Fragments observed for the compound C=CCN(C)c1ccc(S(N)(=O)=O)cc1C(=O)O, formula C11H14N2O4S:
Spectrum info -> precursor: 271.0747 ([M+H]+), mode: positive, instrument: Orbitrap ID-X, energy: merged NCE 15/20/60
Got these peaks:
191.094[100] 144.081[29] 271.075[17] 145.089[7] 104.049[7] 183.023[6] 230.036[5] 184.030[5] 148.039[4] 168.012[4] 146.097[4] 117.070[4]
